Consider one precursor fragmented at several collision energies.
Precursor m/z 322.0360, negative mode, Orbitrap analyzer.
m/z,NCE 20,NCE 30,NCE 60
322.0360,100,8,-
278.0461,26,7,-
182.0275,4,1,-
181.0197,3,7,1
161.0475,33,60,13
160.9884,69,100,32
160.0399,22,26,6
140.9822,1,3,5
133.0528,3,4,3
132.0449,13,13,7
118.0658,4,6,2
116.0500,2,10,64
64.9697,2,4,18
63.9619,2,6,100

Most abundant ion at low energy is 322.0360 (C12H11F3NO4S-); at high energy it is 63.9619 (O2S-).
Adduct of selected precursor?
[M-H]-
Key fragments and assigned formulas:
278.0461 C11H11F3NO2S-, 161.0475 C9H7NO2-, 160.0399 C9H6NO2-, 132.0449 C8H6NO-, 116.0500 C8H6N-, 64.9697 HO2S-, 63.9619 O2S-
Formula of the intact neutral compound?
C12H12F3NO4S
Elucidated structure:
O=C(O)c1ccc2c(c1)CCN2S(=O)(=O)CCC(F)(F)F
